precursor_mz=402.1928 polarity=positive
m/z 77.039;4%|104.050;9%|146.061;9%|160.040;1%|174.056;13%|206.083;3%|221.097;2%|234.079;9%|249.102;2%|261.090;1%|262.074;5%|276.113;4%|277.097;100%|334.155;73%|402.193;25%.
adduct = [M+H]+
candidate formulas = C23H23N5O2 (+0.9 ppm), C12H26ClF2N9O2 (-2.7 ppm), C16H36NO4PS2 (+7.9 ppm); 82 CHNOPSFCl formulas within 10 ppm
formula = C23H23N5O2
fragments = 334.155 C20H20N3O2+; 277.097 C17H13N2O2+; 276.113 C17H14N3O+; 77.039 C6H5+
diagnostic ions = 77.039 = phenyl
groups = amide; methoxy; benzene ring; imidazole; pyrazole
smiles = COc1ccc(-c2nn(-c3ccccc3)cc2C(=O)NCCCn2ccnc2)cc1
instrument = Bruker timsTOF Pro 2
collision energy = 20/40/60 eV combined
ccs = 204.8
